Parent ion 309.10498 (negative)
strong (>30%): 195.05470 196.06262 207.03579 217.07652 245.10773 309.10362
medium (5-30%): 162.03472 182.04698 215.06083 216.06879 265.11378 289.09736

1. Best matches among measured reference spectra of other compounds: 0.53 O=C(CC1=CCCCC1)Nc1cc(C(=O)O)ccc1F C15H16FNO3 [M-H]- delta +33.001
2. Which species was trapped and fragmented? [M-H]-
3. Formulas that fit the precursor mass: C11H23N2O4PS (+2.1 ppm), C15H16F2N2O3 (-2.1 ppm), C16H20FO3P (-3.7 ppm), C10H14N8O4 (-5.0 ppm); 25 CHNOPSFCl formulas within 5 ppm
4. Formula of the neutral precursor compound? C15H16F2N2O3
5. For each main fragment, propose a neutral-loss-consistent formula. 289.09736 C15H14FN2O3-; 265.11378 C14H15F2N2O-; 245.10773 C14H14FN2O-
6. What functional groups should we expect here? carboxylic acid; aniline nitrogen; benzene ring; pyridine; aryl fluoride
7. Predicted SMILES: CCCNc1c(F)cc2c(=O)c(C(=O)O)cn(CC)c2c1F
8. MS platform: Orbitrap ID-X
9. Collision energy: stepped or merged NCE 20/30/60
